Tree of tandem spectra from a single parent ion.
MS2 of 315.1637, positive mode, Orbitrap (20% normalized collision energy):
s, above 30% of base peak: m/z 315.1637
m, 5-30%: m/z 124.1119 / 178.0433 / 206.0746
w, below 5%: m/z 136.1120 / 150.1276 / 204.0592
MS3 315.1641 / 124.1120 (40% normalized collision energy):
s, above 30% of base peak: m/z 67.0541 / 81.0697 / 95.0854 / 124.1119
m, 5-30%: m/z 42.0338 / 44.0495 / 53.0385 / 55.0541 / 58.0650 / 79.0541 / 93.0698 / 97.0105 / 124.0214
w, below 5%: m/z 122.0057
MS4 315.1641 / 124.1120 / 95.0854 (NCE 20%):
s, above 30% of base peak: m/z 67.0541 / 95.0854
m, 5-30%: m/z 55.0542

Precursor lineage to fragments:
C17H23N4S+, minus C9H9N3S gives C8H14N+, minus CH3N gives C7H11+
Question: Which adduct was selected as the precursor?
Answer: [M+H]+
Question: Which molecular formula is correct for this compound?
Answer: C17H22N4S
Question: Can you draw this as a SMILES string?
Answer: Cc1csc2c(N3CC(N4CC5CCCC5C4)C3)ncnc12
Question: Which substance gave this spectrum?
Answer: 1-{7-methylthieno[3,2-d]pyrimidin-4-yl}-3-{octahydrocyclopenta[c]pyrrol-2-yl}azetidine
